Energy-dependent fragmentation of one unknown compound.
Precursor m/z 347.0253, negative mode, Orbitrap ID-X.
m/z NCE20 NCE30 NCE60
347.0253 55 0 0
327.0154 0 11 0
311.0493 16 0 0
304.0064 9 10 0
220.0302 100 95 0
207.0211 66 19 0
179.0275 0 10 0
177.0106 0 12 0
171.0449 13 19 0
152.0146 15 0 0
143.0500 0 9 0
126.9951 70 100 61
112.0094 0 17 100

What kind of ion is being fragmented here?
[M-H]-
Identify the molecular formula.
C16H13ClN2O3S
Elucidated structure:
c1cccc(OCc2ccc(C(=O)Nc3ncc(C)s3)o2)c1Cl
Which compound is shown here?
5-[(2-chlorophenoxy)methyl]-N-(5-methyl-1,3-thiazol-2-yl)furan-2-carboxamide
